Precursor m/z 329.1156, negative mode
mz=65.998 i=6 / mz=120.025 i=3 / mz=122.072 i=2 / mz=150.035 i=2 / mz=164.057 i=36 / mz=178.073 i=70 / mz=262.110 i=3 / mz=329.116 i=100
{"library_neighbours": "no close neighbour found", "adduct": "[M-H]-", "formula": "C15H15FN6O2", "smiles": "CCn1nnc2c(=O)n(CC(=O)NCc3ccc(F)cc3)cnc21", "instrument": "Orbitrap ID-X", "collision_energy": "NCE 20"}
